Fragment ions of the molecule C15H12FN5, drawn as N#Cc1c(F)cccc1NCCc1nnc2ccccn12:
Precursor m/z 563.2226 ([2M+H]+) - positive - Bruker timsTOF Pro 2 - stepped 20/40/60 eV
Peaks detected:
(94.053 4%) (107.060 2%) (134.071 16%) [C7H8N3+] (146.071 4%) [C8H8N3+] (149.052 6%) [C8H6FN2+] (282.115 100%) [C15H13FN5+]
CCS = 212.8
